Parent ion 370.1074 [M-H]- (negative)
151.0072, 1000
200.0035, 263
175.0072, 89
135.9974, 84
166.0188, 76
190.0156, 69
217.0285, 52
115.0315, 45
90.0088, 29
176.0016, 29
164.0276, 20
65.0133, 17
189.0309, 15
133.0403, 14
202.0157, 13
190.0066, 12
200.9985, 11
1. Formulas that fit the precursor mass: C18H18ClN5O2 (-0.6 ppm), C23H17NO4 (-2.9 ppm), C17H22ClNO6 (+3.0 ppm), C9H21ClF3N5O5 (-9.8 ppm); 106 CHNOPSFCl formulas within 10 ppm
2. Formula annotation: C18H18ClN5O2
3. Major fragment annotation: 200.0035 C10H3ClN3-; 175.0072 C9H4ClN2-; 135.9974 C7H3ClN-
4. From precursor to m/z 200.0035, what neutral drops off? C8H14N2O2
5. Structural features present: nitrile; urea; benzene ring; pyrazole; aryl chloride
6. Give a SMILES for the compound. O1CC2CC2(NC(=O)Nc2ccn(-c3ccc(Cl)cc3C#N)n2)C1(C)C
7. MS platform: Bruker timsTOF Pro 2
8. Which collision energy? 60 eV
9. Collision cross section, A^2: 207.3
